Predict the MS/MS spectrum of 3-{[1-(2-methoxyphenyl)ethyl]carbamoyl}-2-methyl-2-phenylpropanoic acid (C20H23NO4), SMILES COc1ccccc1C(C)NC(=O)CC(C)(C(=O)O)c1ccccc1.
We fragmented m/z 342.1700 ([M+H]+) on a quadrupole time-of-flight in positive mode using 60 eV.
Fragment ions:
mass = [77.039, 79.055, 91.055, 103.054, 105.070, 120.057, 120.082, 135.081]
abundance = [422, 482, 130, 461, 1000, 114, 63, 312]
